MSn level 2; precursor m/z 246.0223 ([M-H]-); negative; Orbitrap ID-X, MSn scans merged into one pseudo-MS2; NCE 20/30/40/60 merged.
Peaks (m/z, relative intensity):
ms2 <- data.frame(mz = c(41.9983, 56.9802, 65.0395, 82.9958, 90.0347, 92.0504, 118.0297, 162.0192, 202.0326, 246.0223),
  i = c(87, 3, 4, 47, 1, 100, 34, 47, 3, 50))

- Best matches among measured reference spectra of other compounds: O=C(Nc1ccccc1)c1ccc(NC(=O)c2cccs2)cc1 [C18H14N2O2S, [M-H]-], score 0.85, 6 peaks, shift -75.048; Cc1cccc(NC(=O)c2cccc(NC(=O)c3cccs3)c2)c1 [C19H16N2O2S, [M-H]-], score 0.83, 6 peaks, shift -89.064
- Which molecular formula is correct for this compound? C12H9NO3S
- Which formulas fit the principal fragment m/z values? 162.0192 C8H4NO3-; 118.0297 C7H4NO-; 92.0504 C6H6N-; 82.9958 C4H3S-; 41.9983 CNO-
- Putative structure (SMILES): O=C(O)c1ccc(NC(=O)c2cccs2)cc1
